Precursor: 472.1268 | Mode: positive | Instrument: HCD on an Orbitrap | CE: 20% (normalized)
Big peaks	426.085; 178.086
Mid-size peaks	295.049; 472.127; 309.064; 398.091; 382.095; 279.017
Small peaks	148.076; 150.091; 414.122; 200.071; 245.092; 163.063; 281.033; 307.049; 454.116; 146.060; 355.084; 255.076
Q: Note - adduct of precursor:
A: [M+H]+
Q: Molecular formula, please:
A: C23H22ClN3O6
Q: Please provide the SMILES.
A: CCOC(=O)c1nn(-c2ccccc2Cl)c(=O)cc1OCC(=O)Nc1cc(C)ccc1OC
